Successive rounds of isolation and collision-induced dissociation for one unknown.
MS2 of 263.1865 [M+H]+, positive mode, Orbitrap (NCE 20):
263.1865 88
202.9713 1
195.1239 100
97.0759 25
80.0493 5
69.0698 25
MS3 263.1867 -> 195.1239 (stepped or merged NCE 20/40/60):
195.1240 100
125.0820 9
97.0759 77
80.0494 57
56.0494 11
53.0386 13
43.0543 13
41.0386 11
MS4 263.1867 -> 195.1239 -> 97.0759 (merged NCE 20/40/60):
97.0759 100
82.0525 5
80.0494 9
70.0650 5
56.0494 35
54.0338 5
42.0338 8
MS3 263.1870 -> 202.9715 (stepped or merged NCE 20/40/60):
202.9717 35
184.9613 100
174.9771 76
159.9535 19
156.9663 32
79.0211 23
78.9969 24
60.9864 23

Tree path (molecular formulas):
C14H23N4O+ -(C5H8)-> C9H15N4O+
1. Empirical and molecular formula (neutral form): C14H22N4O
2. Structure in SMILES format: CC1CC(n2nnc3c2CN(C(=O)C(C)C)CC3)C1
